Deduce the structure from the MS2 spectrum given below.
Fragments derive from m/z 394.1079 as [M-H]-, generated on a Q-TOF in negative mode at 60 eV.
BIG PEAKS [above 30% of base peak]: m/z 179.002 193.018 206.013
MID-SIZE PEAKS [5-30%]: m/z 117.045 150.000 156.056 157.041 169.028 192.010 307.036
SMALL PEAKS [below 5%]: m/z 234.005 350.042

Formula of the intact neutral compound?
C20H18ClN5O2
Proposed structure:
CCCN(Cc1nc2cc(Cl)ccc2c(=O)[nH]1)C(=O)c1ccn2ccnc2c1
